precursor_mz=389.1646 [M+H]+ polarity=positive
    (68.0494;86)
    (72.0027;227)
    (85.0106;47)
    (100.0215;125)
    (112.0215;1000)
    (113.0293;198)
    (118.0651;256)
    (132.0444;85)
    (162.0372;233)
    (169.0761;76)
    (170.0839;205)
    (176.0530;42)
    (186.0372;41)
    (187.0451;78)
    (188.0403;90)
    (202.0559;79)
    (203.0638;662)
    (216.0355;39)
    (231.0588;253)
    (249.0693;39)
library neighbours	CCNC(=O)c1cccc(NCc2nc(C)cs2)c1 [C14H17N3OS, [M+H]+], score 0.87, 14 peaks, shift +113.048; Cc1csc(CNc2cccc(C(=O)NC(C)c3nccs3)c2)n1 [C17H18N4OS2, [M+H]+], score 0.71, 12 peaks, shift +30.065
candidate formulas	C27H20N2O (-0.6 ppm), C19H24N4O3S (+1.1 ppm), C14H27F3N4OS2 (-1.3 ppm), C16H31ClFO5P (-2.2 ppm); 57 CHNOPSFCl formulas within 5 ppm
formula	C19H24N4O3S
fragments	203.0638 C11H11N2S+; 118.0651 C8H8N+; 112.0215 C5H6NS+
smiles	COCC(=O)N1CCN(C(=O)c2cccc(NCc3nc(C)cs3)c2)CC1
instrument	Orbitrap ID-X
collision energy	NCE 60
